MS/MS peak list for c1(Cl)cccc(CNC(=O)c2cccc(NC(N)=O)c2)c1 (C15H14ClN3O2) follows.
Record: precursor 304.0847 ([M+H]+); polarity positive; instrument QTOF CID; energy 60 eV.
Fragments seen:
146.0235 = 0.02
125.0156 = 1.00
118.0292 = 0.02
99.0000 = 0.23
90.0346 = 0.06
89.0388 = 0.42
72.9843 = 0.02
Collision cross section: 175.5
